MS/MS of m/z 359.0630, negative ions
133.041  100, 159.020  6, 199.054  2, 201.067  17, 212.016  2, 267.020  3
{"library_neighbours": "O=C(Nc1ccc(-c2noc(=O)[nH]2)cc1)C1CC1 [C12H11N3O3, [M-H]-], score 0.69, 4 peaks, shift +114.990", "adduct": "[M-H]-", "neutral_mass": "360.0699", "formula": "C18H17ClN2O2S", "fragments": "201.067 C11H9N2O2-; 159.020 C8H3N2O2-; 133.041 C7H5N2O-", "smiles": "CSc1ccc(Cl)c(C(=O)Nc2cccc(NC(=O)C3CC3)c2)c1", "instrument": "Bruker timsTOF Pro 2", "collision_energy": "60 eV", "ccs": "192.0"}
